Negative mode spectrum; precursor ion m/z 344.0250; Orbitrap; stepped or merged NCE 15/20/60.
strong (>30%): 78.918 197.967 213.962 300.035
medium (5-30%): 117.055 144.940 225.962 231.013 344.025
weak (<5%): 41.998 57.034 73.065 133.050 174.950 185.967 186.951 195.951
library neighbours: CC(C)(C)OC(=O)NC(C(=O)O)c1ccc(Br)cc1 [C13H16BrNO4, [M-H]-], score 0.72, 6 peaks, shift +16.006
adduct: [M-H]-
neutral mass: 345.0324
formula: C12H16BrN3O4
fragments: 300.035 C11H15BrN3O2-, 225.962 C7H5BrN3O-, 213.962 C6H5BrN3O-, 197.967 C6H5BrN3-, 186.951 C5H4BrN2O-, 185.967 C5H5BrN3-, 144.940 C3H2BrN2-, 78.918 Br-
neutral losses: CO2 (carbon dioxide) to 300.035
diagnostic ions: 78.918 = bromide; 41.998 = cyanate
smiles: CC(C)(C)OC(=O)N1CCn2c(nc(Br)c2C(=O)O)C1
